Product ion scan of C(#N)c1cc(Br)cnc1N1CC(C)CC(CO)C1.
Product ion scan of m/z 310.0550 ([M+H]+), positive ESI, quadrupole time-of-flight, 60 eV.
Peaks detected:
76.019:0.15
103.030:0.19 C6H3N2+
104.037:0.27 C6H4N2+
118.053:0.25
144.056:0.22 C8H6N3+
153.929:0.16 C5HBrN+
155.945:1.00 C5H3BrN+
157.064:0.17
180.940:0.71 C6H2BrN2+
182.956:0.75 C6H4BrN2+
209.967:0.39 C7H5BrN3+
223.983:0.18 C8H7BrN3+
